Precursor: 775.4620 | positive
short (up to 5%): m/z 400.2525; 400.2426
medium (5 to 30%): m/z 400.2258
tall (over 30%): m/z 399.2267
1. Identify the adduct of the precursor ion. [2M+Na]+
2. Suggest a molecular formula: C21H32N2O4
3. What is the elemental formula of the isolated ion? C42H64N4NaO8+
4. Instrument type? Bruker timsTOF Pro 2
5. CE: 40 eV
